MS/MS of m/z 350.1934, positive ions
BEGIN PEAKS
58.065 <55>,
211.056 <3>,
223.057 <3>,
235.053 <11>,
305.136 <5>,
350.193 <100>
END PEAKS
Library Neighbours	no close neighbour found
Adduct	[M+H-H2O]+
Formula	C23H29NOS
Fragments	305.136 C21H21S+; 58.065 C3H8N+
Diagnostic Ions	58.065 = dimethyliminium
Groups	alcohol, tertiary amine, thioether, benzene ring
Smiles	CN(C)CC1CCCCC1C1(O)c2ccccc2CSc2ccccc21
Instrument	Orbitrap ID-X
Collision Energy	20% (normalized)
